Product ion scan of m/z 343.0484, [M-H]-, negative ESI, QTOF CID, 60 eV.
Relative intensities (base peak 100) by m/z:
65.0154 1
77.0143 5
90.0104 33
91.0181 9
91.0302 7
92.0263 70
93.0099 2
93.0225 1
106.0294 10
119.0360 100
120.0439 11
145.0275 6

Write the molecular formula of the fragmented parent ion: C13H10F3N4O2S-
Which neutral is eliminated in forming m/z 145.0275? C6H6N4O2S
Q: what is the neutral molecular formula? C13H11F3N4O2S
Calculate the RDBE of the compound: 9
What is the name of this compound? N-(4-cyano-1-methyl-1H-pyrazol-3-yl)-1-[2-(trifluoromethyl)phenyl]methanesulfonamide
Structure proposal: Cn1cc(C#N)c(NS(=O)(=O)Cc2ccccc2C(F)(F)F)n1
